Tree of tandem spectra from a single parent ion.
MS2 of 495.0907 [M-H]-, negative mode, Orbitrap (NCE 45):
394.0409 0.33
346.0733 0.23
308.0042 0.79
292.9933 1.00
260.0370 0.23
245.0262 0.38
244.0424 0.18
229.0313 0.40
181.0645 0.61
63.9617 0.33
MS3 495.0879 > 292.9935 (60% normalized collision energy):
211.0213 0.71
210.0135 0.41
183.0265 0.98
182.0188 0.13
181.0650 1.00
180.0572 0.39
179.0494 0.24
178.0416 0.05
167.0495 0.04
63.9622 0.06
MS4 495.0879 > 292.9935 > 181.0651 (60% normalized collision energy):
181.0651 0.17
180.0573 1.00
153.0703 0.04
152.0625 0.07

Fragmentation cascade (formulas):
C21H23N2O8S2- -(C8H14N2O4)-> C13H9O4S2-
Which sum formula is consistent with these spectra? C21H24N2O8S2
Compound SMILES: CCC(NS(=O)(=O)c1ccc2c(c1)Cc1cc(S(=O)(=O)NC(CC)C(=O)O)ccc1-2)C(=O)O
